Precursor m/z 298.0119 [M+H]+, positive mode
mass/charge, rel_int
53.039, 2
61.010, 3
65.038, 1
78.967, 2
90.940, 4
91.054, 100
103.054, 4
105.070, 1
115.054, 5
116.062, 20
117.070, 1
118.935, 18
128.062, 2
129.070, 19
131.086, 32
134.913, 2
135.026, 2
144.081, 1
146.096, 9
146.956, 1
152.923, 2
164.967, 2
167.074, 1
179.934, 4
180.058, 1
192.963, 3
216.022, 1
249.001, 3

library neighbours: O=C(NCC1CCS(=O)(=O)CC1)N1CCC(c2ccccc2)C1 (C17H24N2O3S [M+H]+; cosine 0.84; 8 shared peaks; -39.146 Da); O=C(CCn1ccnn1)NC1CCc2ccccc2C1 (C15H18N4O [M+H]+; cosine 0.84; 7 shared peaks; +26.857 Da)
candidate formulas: C13H12ClNOS2 (-0.9 ppm), C7H11ClF3NO4S (-1.1 ppm), C8H4ClF4N5O (+1.9 ppm), C16H5F2NOS (-4.6 ppm), C7H9Cl2N5O4 (+4.9 ppm); 34 CHNOPSFCl formulas within 5 ppm
formula: C13H12ClNOS2
precursor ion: C13H13ClNOS2+
smiles: CC1c2ccccc2CCN1c1ssc(=O)c1Cl
instrument: Orbitrap ID-X
collision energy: NCE 60%
